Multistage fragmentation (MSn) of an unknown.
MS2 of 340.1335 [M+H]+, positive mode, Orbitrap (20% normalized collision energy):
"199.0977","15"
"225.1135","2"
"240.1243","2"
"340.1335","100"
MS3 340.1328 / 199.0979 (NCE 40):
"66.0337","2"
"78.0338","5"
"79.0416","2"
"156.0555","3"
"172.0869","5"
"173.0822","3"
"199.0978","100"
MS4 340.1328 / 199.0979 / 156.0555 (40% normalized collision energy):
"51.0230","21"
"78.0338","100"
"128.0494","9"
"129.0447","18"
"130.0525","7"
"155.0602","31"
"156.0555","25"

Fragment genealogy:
C16H18N7S+, minus C5H7N3S gives C11H11N4+, minus C2H5N gives C9H6N3+
- Give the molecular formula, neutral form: C16H17N7S
- Resolved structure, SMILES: Cc1nsc(N2CCN(c3ccc(-c4cccnc4)nn3)CC2)n1
